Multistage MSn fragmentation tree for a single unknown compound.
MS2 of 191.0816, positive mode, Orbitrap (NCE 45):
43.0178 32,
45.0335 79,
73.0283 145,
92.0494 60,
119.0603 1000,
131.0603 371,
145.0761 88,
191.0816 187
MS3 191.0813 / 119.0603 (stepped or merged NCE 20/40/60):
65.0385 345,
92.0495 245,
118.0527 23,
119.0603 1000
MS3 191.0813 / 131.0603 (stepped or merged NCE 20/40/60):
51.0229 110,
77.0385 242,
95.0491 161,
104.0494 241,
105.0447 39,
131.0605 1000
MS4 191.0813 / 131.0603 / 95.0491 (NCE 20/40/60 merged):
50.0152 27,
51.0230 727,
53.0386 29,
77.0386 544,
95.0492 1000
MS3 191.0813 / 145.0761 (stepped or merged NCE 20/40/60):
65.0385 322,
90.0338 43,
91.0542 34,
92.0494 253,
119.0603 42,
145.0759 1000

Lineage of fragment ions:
C10H11N2O2+, minus C3H4O2 gives C7H7N2+
C10H11N2O2+, minus C2H4O2 gives C8H7N2+
C10H11N2O2+, minus CH2O2 gives C9H9N2+
Q: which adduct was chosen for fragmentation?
[M+H]+
Which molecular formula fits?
C10H10N2O2
Q: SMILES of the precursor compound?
O=C(O)CCn1cnc2ccccc21
